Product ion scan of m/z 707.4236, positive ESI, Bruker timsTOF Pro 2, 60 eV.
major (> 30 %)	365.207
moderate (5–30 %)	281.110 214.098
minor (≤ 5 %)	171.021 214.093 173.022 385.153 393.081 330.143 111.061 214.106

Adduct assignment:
[2M+Na]+
Formula:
C18H26N6O
What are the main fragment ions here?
365.207 C18H26N6NaO+, 281.110 C12H14N6NaO+, 214.098 C12H12N3O+
What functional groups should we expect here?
urea; piperidine; pyrazole
Proposed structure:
n1cc(C2CCCCN2C(=O)NCc2ccn(C3CCCC3)n2)c[nH]1
